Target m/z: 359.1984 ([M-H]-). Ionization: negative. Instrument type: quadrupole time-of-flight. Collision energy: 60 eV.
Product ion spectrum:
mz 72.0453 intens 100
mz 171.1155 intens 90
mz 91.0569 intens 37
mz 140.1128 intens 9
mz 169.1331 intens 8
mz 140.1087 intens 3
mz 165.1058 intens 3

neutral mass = 360.2049
fragments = 171.1155 C8H15N2O2-; 140.1087 C8H14NO-; 91.0569 C7H7-; 72.0453 C3H6NO-
formula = C20H28N2O4
rdbe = 8
groups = carboxylic acid, amide, benzene ring
smiles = CC(=O)N(CC(=O)O)C1CCCN(C(=O)CCCc2ccccc2)CC1
name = 2-{N-[1-(4-phenylbutanoyl)azepan-4-yl]acetamido}acetic acid
